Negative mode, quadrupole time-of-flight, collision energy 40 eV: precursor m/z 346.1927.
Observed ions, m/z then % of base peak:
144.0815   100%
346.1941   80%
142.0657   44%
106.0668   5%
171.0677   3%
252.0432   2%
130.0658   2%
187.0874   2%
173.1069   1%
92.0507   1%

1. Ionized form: [M-H]-
2. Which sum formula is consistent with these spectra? C22H25N3O
3. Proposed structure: Cc1cccc2c(CC(=O)NC3CCCN(c4ccccc4)C3)c[nH]c12
